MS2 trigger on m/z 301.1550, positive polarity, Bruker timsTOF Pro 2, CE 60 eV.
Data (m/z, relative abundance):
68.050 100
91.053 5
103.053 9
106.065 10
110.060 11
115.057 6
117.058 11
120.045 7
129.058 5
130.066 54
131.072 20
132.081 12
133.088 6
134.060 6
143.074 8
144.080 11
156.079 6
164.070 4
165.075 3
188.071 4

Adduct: [M+H]+
Candidate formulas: C17H20N2O3 (+1.1 ppm), C12H20F4N2O2 (+5.4 ppm), C10H17FN8O2 (+6.2 ppm), C12H26FO5P (-8.2 ppm), C10H25N2O6P (+9.0 ppm); 32 CHNOPSFCl formulas within 10 ppm
Based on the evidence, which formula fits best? C17H20N2O3
MS2 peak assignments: 144.080 C10H10N+, 132.081 C9H10N+, 130.066 C9H8N+, 117.058 C8H7N+, 110.060 C6H8NO+, 106.065 C7H8N+, 103.053 C8H7+, 68.050 C4H6N+
What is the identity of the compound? methyl 1-[(3,5-dimethyl-1,2-oxazol-4-yl)methyl]-1,2,3,4-tetrahydroquinoline-5-carboxylate
Structure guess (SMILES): COC(=O)c1cccc2c1CCCN2Cc1c(C)noc1C
